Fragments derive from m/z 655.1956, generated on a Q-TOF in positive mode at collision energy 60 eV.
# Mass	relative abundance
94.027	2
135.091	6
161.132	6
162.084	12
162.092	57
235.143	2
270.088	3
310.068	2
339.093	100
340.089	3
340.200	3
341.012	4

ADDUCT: [2M+Na]+
FORMULA: C14H15F3N2O3
GROUPS: amide, alcohol, pyridine, pyrrolidine, trifluoromethyl
SMILES: O=C(c1ccc(OCC(F)(F)F)cn1)N1CC(O)C2(CC2)C1
